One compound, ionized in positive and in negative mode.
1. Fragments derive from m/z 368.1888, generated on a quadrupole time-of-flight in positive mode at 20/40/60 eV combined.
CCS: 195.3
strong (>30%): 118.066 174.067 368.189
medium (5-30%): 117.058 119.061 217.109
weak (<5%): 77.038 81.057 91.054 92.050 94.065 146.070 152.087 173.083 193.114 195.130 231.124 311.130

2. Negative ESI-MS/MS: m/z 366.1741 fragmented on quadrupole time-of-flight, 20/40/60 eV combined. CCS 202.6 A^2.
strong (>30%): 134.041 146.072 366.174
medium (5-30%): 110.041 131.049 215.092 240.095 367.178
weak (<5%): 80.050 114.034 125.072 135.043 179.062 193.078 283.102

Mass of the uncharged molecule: 367.1815 from 368.1888 as [M+H]+; 367.1814 from 366.1741 as [M-H]-.
Candidate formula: C20H22FN5O. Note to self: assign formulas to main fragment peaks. from the [M-H]- precursor, 215.092 C11H11N4O-; 193.078 C10H10FN2O-; 146.072 C8H8N3-; 134.041 C8H5FN-; 110.041 C6H5FN-. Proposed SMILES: CC1CN(c2cccc(F)c2)CCN1C(=O)c1cc(-c2ccn(C)c2)[nH]n1.
